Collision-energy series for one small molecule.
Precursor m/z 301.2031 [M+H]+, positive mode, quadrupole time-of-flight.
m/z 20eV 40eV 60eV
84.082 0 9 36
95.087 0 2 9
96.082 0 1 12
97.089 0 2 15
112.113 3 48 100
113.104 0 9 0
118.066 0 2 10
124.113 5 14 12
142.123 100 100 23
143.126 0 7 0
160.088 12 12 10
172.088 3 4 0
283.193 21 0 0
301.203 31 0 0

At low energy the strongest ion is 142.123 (C8H16NO+), but at high energy 112.113 (C7H14N+) outgrows it.
Fragments: 283.193 C17H23N4+; 160.088 C9H10N3+; 142.123 C8H16NO+; 124.113 C8H14N+; 112.113 C7H14N+; 97.089 C6H11N+; 96.082 C6H10N+; 84.082 C5H10N+
Formula: C17H24N4O
Smiles: Cn1c(CN2CCCC2C(C)(C)O)nnc1-c1ccccc1
